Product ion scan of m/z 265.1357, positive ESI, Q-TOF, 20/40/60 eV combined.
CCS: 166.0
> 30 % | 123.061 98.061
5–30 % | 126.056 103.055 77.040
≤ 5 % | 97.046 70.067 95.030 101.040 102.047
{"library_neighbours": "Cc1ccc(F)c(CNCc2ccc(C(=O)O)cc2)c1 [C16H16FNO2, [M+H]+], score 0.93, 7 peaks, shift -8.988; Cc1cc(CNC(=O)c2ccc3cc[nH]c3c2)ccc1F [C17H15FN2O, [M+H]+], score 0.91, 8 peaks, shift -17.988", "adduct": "[M+H]+", "formula": "C14H17FN2O2", "fragments": "126.056 C6H8NO2+, 123.061 C8H8F+, 98.061 C5H8NO+", "diagnostic_ions": "70.067 = pyrrolinium (proline/pyrrolidine immonium)", "smiles": "Cc1cc(CNC(=O)CN2CCCC2=O)ccc1F"}
